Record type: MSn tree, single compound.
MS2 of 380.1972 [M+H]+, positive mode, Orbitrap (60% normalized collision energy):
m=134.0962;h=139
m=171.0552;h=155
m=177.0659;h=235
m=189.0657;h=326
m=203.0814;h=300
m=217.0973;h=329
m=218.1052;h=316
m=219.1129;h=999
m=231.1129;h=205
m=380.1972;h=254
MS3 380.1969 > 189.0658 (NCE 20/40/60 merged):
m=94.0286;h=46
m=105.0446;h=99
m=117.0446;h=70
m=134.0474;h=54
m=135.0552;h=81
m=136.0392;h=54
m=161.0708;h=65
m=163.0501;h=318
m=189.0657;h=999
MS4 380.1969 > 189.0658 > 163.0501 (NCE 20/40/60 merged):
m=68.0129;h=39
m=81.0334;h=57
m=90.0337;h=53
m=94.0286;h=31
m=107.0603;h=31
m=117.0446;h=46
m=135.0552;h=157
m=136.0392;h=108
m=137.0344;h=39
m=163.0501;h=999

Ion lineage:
C22H26N3O3+ -(C12H17NO)-> C10H9N2O2+ -(C2H2)-> C8H7N2O2+
{"formula": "C22H25N3O3", "smiles": "CCc1ccc(NC(=O)Cn2c(C(C)C)nc3cc4c(cc32)OCCO4)cc1"}
